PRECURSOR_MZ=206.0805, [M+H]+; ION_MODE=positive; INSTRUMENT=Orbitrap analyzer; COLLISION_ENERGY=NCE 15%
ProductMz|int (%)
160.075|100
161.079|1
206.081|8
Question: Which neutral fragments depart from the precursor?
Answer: CH2O2 (formic acid (or H2O + CO)) to 160.075
Question: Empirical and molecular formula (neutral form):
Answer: C11H11NO3
Question: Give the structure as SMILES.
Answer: COc1cccc2[nH]cc(CC(=O)O)c12
